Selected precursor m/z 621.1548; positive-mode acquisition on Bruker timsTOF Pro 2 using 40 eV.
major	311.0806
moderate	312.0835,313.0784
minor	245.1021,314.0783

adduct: [2M+H]+
formula: C12H14N4O4S
fragments: 311.0806 C12H15N4O4S+
